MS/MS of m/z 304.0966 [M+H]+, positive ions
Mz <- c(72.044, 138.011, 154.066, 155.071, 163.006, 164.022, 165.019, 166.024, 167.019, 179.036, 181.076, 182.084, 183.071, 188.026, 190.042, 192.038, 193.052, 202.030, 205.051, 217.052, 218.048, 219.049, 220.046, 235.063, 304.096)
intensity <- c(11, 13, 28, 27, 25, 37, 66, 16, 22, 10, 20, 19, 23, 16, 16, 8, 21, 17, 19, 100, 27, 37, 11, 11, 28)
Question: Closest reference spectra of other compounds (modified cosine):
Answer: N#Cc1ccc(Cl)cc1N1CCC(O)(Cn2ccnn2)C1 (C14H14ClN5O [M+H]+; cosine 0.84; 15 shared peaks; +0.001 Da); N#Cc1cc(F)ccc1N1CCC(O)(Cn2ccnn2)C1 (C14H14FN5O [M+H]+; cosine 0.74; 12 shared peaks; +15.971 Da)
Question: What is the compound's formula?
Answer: C14H14ClN5O
Question: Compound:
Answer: 5-chloro-2-{3-hydroxy-3-[(1H-1,2,3-triazol-1-yl)methyl]pyrrolidin-1-yl}benzonitrile
Question: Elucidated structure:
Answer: N#Cc1cc(Cl)ccc1N1CCC(O)(Cn2ccnn2)C1
Question: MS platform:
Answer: Bruker timsTOF Pro 2
Question: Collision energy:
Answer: stepped 20/40/60 eV
Question: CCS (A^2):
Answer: 167.3
